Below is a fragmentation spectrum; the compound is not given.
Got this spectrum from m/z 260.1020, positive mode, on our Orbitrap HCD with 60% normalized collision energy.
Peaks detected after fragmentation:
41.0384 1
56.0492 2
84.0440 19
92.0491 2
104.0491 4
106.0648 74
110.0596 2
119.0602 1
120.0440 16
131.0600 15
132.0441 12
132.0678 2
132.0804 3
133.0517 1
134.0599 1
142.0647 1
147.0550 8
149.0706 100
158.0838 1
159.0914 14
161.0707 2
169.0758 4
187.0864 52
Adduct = [M+H]+
Neutral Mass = 259.0957
Formula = C13H13N3O3
Smiles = Nc1ccc2c(c1)C(=O)N(C1CCC(=O)NC1=O)C2
